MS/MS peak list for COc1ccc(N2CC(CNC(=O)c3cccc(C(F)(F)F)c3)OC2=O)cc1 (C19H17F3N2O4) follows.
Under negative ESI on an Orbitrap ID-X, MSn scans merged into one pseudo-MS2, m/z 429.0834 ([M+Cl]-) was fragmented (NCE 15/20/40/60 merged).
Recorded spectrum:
Intense [> 30 %]	429.0830,349.1162 [C18H16F3N2O2-],122.0611 [C7H8NO-],107.0373
Moderate [5–30 %]	393.1047,227.0565,226.0482 [C11H7F3NO-],188.0327 [C8H5F3NO-]
